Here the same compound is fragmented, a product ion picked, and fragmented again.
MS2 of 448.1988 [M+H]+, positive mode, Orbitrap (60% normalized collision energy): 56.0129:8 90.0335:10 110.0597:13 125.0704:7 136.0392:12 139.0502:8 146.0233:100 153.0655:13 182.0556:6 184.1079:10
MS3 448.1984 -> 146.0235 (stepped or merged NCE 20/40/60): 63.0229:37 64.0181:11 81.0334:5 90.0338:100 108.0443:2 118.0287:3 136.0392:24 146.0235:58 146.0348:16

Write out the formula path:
C24H26N5O4+ -(C16H22N4O2)-> C8H4NO2+
1. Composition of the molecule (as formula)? C24H25N5O4
2. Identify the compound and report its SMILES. N1(C)C(=O)NC2(CCN(C(=O)Nc3cccc(C(=O)N4CCc5ccccc54)c3)CC2)C1=O
